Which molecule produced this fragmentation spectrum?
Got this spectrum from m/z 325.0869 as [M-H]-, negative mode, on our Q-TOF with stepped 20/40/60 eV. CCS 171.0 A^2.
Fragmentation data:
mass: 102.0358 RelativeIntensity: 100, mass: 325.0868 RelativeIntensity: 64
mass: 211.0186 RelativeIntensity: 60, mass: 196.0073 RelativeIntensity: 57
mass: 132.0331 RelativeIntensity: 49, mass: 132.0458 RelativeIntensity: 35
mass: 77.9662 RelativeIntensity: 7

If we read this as [M-H]-, the neutral should be 325.0869 + 1.0073 = 326.0942 Da.
My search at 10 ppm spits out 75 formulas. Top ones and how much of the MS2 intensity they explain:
C12H12F2N6O3 +0.9 ppm, 98%
C14H16ClFN4O2 -1.2 ppm, 100%
C14H18N2O5S +1.6 ppm, 100%
C15H20ClN2O2P -2.8 ppm, 98%
Rather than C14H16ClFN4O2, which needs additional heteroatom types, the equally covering C14H18N2O5S is selected (+1.6 ppm, RDBE 7).
With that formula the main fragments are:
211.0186 C8H7N2O3S-, loss of C6H10O2
196.0073 C8H6NO3S-, loss of C6H11NO2
132.0458 C8H6NO-, loss of C6H11NO4S
102.0358 C7H4N-, loss of C7H13NO5S
77.9662 NO2S-, loss of C14H17NO3
Portions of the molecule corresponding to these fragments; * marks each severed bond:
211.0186 *NS(=O)(=O)c1ccc(C#N)cc1OC
196.0073 *S(=O)(=O)c1ccc(C#N)cc1OC
132.0458 *c1ccc(C#N)cc1OC
102.0358 *c1ccc(C#N)cc1*
Solution: (2S,3S)-2-(4-cyano-2-methoxybenzenesulfonamido)-3-methylpentanoic acid (C14H18N2O5S), SMILES CCC(C)C(NS(=O)(=O)c1ccc(C#N)cc1OC)C(=O)O.
